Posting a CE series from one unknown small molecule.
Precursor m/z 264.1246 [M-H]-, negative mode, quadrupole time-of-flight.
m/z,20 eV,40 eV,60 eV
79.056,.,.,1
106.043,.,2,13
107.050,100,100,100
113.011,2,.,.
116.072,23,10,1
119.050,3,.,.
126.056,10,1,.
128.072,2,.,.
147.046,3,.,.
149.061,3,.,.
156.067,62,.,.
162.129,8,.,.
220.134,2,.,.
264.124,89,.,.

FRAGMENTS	156.067 C7H10NO3-, 116.072 C5H10NO2-, 107.050 C7H7O-, 106.043 C7H6O-
FORMULA	C14H19NO4
SMILES	Cc1ccccc1OCC(=O)NC(C(=O)O)C(C)C
NAME	3-methyl-2-[2-(2-methylphenoxy)acetamido]butanoic acid
